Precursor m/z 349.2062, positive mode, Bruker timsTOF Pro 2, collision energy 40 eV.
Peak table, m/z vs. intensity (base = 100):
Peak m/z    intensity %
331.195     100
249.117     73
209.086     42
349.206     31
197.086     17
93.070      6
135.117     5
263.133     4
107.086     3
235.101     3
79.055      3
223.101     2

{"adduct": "[M+H]+", "precursor_ion": "C18H29N4OS+", "fragments": "331.195 C18H27N4S+; 249.117 C12H17N4S+; 209.086 C9H13N4S+", "formula": "C18H28N4OS", "rdbe": "7", "smiles": "C1CCCC(O)C1C1CCCN1c1cc(N2CCSCC2)ncn1"}
